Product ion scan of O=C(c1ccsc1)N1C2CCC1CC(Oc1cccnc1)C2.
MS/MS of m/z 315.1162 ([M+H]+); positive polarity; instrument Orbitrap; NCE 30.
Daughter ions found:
> 93.0694 ; intensité 7 (C7H9+)
> 96.0439 ; intensité 96 (C5H6NO+)
> 110.9894 ; intensité 63 (C5H3OS+)
> 128.0160 ; intensité 8 (C5H6NOS+)
> 220.0791 ; intensité 100 (C12H14NOS+)
> 315.1168 ; intensité 4 (C17H19N2O2S+)
